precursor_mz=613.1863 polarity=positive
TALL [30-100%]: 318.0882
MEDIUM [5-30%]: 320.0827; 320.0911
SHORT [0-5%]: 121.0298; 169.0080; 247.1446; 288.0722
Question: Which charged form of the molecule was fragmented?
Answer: [2M+Na]+
Question: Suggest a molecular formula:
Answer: C15H18ClNO3
Question: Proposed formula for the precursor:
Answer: C30H36Cl2N2NaO6+
Question: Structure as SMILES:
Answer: COc1cc(Cl)ccc1C(=O)N1CCC12CCCOC2
Question: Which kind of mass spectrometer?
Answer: Bruker timsTOF Pro 2
Question: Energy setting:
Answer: 60 eV
Question: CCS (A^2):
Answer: 237.8
